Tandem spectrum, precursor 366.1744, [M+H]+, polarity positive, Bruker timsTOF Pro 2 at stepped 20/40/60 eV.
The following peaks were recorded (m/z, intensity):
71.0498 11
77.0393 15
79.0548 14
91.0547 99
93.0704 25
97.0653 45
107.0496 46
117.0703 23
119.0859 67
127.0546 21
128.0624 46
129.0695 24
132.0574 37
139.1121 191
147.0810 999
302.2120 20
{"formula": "C19H27NO4S", "groups": "sulfonamide, benzene ring", "smiles": "CC1(C)CN(S(=O)(=O)CCc2ccc3c(c2)CCO3)C1C1CCCO1"}
